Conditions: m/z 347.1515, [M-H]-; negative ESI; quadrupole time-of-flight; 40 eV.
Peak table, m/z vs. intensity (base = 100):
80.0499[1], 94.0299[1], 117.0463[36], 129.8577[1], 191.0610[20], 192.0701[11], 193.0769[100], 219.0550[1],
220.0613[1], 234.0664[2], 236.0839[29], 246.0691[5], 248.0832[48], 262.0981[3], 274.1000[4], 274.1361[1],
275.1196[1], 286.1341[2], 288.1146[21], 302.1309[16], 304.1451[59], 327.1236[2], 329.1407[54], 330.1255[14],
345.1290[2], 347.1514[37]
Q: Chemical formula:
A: C20H20N4O2
Q: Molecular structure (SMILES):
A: C1CC(CC(N)=O)CN1C(=O)c1cccc(Nc2ccc(C#N)cc2)c1
